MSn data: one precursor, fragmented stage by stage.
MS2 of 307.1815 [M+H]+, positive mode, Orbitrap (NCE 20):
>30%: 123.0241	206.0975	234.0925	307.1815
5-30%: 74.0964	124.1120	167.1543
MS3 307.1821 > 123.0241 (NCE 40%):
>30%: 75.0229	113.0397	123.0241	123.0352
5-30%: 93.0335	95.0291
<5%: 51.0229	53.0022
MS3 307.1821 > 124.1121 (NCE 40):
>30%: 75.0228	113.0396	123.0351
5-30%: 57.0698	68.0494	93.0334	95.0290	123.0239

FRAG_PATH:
C17H24FN2O2+ -(C10H20N2O)-> C7H4FO+
C17H24FN2O2+ -(C9H10FNO2)-> C8H14N+
formula	C17H23FN2O2
smiles	C1CN(C(=O)c2ccccc2F)CCC1C(=O)NCCCC
